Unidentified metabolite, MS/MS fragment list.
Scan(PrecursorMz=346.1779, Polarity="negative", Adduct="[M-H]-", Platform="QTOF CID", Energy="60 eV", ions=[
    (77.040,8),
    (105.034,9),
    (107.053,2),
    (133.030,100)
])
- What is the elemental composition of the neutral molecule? C18H25N3O4
- Structure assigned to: 2-(2-hydroxyphenyl)-1-{4-[2-(morpholin-4-yl)acetyl]piperazin-1-yl}ethan-1-one
- Enter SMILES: C1COCCN1CC(=O)N1CCN(C(=O)Cc2ccccc2O)CC1
